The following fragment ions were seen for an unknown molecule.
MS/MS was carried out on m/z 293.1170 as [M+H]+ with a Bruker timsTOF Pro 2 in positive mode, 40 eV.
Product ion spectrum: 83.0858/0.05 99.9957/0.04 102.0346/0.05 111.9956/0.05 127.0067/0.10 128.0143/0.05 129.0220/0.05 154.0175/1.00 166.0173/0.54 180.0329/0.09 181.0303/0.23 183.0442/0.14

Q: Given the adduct [M+H]+, what is the neutral mass? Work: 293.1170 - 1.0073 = 292.1097 Da.
Formula: C14H17ClN4O, +2.2 ppm, RDBE 8 (one of 40 candidates at 10 ppm).
Consistent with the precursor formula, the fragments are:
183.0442 C7H8ClN4+, loss of C7H10O
166.0173 C7H5ClN3+, loss of C7H13NO
154.0175 C6H5ClN3+, loss of C8H13NO
83.0858 C6H11+, loss of C8H7ClN4O
Explained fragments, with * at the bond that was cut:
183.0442 *NCc1nnc2c(Cl)cccn12
166.0173 *Cc1nnc2c(Cl)cccn12
154.0175 *c1nnc2c(Cl)cccn12
83.0858 *C(C)CC(=C)C
Pretty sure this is C=C(C)CC(C)C(=O)NCc1nnc2c(Cl)cccn12 - formula checks out as C14H17ClN4O.
